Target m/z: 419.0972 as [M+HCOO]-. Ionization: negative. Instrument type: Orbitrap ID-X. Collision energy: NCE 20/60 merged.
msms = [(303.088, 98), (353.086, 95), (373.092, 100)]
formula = C18H13F3N4O2
smiles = Fc1cc(OC(F)F)ccc1NC(=O)c1cccc(Nc2ncccn2)c1
